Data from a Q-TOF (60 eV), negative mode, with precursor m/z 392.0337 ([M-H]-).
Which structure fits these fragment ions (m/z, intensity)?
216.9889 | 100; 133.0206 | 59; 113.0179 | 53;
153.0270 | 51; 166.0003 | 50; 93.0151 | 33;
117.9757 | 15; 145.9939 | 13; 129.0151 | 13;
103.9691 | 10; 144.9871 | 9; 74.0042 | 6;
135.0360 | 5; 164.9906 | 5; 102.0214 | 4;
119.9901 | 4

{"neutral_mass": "393.0417", "precursor_ion": "C17H12F2N3O2S2-", "fragments": "93.0151 C6H2F-", "formula": "C17H13F2N3O2S2", "rdbe": "12", "groups": "aniline nitrogen; sulfonamide; benzene ring; aryl fluoride", "smiles": "O=S(=O)(Nc1nnc(C2(c3ccccc3)CC2)s1)c1c(F)cccc1F"}
